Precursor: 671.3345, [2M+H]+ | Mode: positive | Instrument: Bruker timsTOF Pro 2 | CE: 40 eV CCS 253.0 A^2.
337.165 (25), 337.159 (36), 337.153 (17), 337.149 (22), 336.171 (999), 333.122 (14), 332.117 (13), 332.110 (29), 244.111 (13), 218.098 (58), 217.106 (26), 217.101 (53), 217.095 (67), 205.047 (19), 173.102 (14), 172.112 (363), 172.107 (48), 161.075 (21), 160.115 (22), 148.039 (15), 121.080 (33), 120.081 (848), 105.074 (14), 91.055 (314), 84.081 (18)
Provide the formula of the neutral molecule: C20H21N3O2. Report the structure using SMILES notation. NC(=O)c1ccc(C(=O)N2CC3(CCN3Cc3ccccc3)C2)cc1.
